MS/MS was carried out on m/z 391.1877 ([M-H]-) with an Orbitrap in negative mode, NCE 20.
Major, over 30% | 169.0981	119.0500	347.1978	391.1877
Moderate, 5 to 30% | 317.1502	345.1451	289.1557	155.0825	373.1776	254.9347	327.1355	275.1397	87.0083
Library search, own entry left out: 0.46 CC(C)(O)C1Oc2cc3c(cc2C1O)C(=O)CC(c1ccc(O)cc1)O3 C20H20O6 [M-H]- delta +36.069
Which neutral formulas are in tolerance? C19H34FO3PS (-0.1 ppm), C20H28N2O6 (+0.6 ppm), C14H29FN8S2 (+2.3 ppm); 44 CHNOPSFCl formulas within 5 ppm
Suggest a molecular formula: C20H28N2O6
Write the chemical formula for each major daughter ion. 347.1978 C19H27N2O4-, 345.1451 C18H21N2O5-, 317.1502 C17H21N2O4-, 169.0981 C8H13N2O2-, 119.0500 C8H7O-
rdbe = 8
Structure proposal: C(C(C)C)C(NC(=O)C1OC1C(=O)OCC)C(=O)NCCc1ccc(O)cc1
What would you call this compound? JPM-OEt
